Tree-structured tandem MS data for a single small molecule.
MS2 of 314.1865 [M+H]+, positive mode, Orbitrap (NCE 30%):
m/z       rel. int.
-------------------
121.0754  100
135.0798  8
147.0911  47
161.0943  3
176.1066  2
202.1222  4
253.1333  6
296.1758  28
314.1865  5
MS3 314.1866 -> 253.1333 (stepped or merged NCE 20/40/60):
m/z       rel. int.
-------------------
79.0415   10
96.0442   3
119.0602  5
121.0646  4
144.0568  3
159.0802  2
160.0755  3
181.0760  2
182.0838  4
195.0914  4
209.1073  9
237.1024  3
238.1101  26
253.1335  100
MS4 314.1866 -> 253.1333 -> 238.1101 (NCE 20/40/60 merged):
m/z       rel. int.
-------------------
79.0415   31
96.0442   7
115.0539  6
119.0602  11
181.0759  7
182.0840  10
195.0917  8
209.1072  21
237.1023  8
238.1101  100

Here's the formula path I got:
C18H24N3O2+ -(C2H7NO)-> C16H17N2O+ -(CH3)-> C15H14N2O+
Formula	C18H23N3O2
Smiles	COc1ccc(C(O)CN2CCN(c3ccccn3)CC2)cc1
Name	1-(4-METHOXYPHENYL)-2-[4-(PYRIDIN-2-YL)PIPERAZIN-1-YL]ETHAN-1-OL
